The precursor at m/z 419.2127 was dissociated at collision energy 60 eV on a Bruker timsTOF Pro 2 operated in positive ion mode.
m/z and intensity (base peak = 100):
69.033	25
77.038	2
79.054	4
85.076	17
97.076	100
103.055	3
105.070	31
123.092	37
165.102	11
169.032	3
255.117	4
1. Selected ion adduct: [M+H]+
2. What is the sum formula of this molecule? C21H30N4O3S
3. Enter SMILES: O=S(=O)(c1ccc(C)c(C)c1)N1CCN(C(=O)CC(C)n2nc(C)cc2C)CC1
